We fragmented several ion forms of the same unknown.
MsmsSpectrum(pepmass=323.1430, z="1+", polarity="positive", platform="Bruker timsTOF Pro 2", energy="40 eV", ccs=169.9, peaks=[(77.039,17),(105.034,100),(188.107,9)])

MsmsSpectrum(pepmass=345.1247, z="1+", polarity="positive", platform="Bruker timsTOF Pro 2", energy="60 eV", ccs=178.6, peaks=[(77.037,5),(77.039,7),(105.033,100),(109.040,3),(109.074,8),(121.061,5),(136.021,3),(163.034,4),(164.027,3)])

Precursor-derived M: 322.1357 from 323.1430 as [M+H]+, 322.1355 from 345.1247 as [M+Na]+.
From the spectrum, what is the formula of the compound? C16H22N2O3S
Note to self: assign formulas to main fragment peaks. from the [M+H]+ precursor, 188.107 C12H14NO+; 105.034 C7H5O+; 77.039 C6H5+
Structure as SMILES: O=C(c1ccccc1)N1CCCC(S(=O)(=O)N2CCCC2)C1
